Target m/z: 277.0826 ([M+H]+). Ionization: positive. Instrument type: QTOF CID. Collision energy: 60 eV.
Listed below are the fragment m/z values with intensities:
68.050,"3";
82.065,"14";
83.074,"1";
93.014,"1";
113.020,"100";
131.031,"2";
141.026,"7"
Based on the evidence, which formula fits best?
C11H14F2N2O2S
Functional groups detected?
primary amine, sulfonamide, benzene ring, pyrrolidine, aryl fluoride
Can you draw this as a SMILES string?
NCC1CCN(S(=O)(=O)c2cc(F)cc(F)c2)C1
